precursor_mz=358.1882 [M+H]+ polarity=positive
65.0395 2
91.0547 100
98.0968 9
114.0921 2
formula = C18H23N5O3
name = 2-[3-(benzyloxy)-2-oxoazepan-1-yl]-N-(1-methyl-1H-1,2,4-triazol-5-yl)acetamide
smiles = Cn1ncnc1NC(=O)CN1CCCCC(OCc2ccccc2)C1=O
instrument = Bruker timsTOF Pro 2
collision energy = 60 eV
ccs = 177.1
